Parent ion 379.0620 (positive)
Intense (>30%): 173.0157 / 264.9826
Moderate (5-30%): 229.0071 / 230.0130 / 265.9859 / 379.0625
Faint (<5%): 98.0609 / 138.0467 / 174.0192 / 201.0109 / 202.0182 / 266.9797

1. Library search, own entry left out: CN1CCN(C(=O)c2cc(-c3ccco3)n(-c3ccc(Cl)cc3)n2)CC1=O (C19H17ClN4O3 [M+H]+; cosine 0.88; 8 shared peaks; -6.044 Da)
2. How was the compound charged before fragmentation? [M+H]+
3. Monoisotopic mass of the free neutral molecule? 378.0538
4. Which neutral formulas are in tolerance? C19H11ClF4N2 (+0.1 ppm), C17H8ClFN8 (+0.7 ppm), C10H15F4N4O3PS (+2.3 ppm), C18H16Cl2N2O3 (+2.4 ppm); 187 CHNOPSFCl formulas within 10 ppm
5. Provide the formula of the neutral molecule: C18H16Cl2N2O3
6. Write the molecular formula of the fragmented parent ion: C18H17Cl2N2O3+
7. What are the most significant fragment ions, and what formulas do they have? 264.9826 C13H7Cl2O2+, 229.0071 C13H6ClO2+, 173.0157 C11H6Cl+
8. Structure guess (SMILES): O=C1CCN(C(=O)c2c(Cl)cccc2Oc2ccccc2Cl)CCN1
9. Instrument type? Bruker timsTOF Pro 2
10. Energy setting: 20/40/60 eV combined
11. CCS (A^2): 180.3
